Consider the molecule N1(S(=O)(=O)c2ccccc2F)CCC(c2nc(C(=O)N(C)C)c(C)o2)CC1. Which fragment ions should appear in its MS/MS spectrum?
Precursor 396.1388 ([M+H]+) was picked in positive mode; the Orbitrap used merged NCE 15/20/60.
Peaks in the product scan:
94.0651 17 C6H8N+
158.9912 37 C6H4FO2S+
164.0707 18 C9H10NO2+
188.0177 15 C7H7FNO2S+
191.0816 47 C10H11N2O2+
242.0648 16 C11H13FNO2S+
396.1386 100 C18H23FN3O4S+
